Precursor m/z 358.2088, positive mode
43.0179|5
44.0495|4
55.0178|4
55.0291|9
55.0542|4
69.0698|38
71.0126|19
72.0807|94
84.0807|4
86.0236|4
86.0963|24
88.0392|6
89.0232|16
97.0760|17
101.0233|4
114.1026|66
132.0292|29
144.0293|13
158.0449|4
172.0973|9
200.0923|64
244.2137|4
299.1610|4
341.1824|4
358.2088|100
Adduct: [M+H]+
Q: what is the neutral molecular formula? C15H27N5O5
What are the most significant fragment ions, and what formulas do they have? 200.0923 C9H14NO4+, 132.0292 C4H6NO4+, 114.1026 C5H12N3+, 72.0807 C4H10N+, 69.0698 C5H9+
Which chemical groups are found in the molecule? carboxylic acid, amide, guanidine, epoxide
Propose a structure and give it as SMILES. CC(C)CC(NC(=O)C1OC1C(=O)O)C(=O)NCCCCN=C(N)N
Instrument: Orbitrap ID-X, MSn scans merged into one pseudo-MS2
Energy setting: NCE 20/40/45/60 merged
